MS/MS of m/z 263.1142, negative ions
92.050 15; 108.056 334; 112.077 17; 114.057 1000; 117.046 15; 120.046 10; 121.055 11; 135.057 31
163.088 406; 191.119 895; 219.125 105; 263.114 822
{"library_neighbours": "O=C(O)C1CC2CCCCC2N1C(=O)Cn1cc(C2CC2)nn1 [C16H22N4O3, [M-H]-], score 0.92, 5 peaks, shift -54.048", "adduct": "[M-H]-", "candidate_formulas": "C7H17ClN8O (+0.3 ppm), C10H18F2N4S (-2.1 ppm), C12H16N4O3 (-2.9 ppm), C10H15F3N4O (+6.4 ppm), C9H17FN4O4 (-7.2 ppm); 14 CHNOPSFCl formulas within 10 ppm", "formula": "C12H16N4O3", "name": "(2R)-1-[2-(4-cyclopropyl-1H-1,2,3-triazol-1-yl)acetyl]pyrrolidine-2-carboxylic acid", "smiles": "OC(=O)C1CCCN1C(=O)Cn1cc(C2CC2)nn1", "instrument": "Bruker timsTOF Pro 2", "collision_energy": "stepped 20/40/60 eV", "ccs": "166.1"}
